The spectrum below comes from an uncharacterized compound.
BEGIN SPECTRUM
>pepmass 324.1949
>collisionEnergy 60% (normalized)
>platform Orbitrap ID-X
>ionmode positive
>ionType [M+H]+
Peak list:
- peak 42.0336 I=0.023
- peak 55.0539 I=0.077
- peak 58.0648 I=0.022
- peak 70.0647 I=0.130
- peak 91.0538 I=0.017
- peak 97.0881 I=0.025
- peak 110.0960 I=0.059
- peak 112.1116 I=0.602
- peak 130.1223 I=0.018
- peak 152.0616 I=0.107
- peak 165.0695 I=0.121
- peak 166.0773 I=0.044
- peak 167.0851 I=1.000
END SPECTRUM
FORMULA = C21H25NO2
SMILES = CC(CN1CCCC1)OC(=O)C(c1ccccc1)c1ccccc1
